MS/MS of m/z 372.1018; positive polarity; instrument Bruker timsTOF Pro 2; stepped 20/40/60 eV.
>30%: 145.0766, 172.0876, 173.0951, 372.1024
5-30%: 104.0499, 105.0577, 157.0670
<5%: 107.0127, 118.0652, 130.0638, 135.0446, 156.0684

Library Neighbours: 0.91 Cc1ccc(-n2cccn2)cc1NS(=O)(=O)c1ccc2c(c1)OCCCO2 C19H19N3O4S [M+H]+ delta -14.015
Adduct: [M+H]+
Neutral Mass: 371.0940
Formula: C18H17N3O4S
Precursor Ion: C18H18N3O4S+
Fragments: 172.0876 C10H10N3+, 145.0766 C9H9N2+, 135.0446 C8H7O2+, 105.0577 C7H7N+, 104.0499 C7H6N+
Rdbe: 12
Smiles: Cc1ccc(-n2cccn2)cc1NS(=O)(=O)c1ccc2c(c1)OCCO2
